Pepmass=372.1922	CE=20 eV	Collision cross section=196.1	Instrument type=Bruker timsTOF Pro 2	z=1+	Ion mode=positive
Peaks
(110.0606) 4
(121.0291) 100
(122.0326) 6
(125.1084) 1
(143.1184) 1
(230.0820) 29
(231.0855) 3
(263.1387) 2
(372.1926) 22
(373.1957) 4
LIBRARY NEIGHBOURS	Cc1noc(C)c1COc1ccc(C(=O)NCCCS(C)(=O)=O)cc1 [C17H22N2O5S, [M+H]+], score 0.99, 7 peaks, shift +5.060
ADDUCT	[M+H]+
CANDIDATE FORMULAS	C20H31ClFNS (-0.1 ppm), C20H25N3O4 (+1.1 ppm), C18H30NO5P (-3.3 ppm), C14H27F2N3O6 (-5.0 ppm), C13H30FN5O2S2 (+6.5 ppm); 60 CHNOPSFCl formulas within 10 ppm
FORMULA	C20H25N3O4
FRAGMENTS	230.0820 C13H12NO3+; 121.0291 C7H5O2+; 110.0606 C6H8NO+
GROUPS	amide; benzene ring; piperidine
SMILES	CC(=O)NC1CCN(C(=O)c2ccc(OCc3c(C)noc3C)cc2)CC1
NAME	N-(1-{4-[(3,5-dimethyl-1,2-oxazol-4-yl)methoxy]benzoyl}piperidin-4-yl)acetamide
